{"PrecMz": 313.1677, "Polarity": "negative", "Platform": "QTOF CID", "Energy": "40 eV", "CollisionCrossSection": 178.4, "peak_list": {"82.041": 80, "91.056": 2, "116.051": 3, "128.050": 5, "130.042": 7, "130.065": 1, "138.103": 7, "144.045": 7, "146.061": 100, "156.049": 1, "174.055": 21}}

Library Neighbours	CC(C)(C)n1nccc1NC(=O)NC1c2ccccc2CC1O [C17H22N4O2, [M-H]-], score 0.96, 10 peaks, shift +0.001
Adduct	[M-H]-
Neutral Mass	314.1743
Candidate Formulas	C8H24FN8O2P (+1.9 ppm), C17H22N4O2 (+2.2 ppm), C14H28F2O3S (+7.2 ppm), C12H20F2N8 (-9.3 ppm), C10H27N4O5P (+9.8 ppm); 27 CHNOPSFCl formulas within 10 ppm
Formula	C17H22N4O2
Precursor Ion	C17H21N4O2-
Groups	alcohol; urea; benzene ring; pyrazole
Smiles	C(CC)Cn1nccc1NC(=O)NC1c2ccccc2CC1O
